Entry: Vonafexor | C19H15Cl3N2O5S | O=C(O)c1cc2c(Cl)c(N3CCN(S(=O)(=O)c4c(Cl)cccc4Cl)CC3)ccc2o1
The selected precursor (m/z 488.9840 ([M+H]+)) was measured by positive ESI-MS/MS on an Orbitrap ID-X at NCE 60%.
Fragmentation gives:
	238.0271: 999 = C11H9ClNO3+
	216.0535: 858
	245.0925: 245 = C13H13N2O3+
	217.0612: 241 = C11H9N2O3+
	229.0613: 58 = C12H9N2O3+
	243.0770: 38 = C13H11N2O3+
	215.0459: 23 = C11H7N2O3+
	244.0847: 23 = C13H12N2O3+
	164.0658: 22
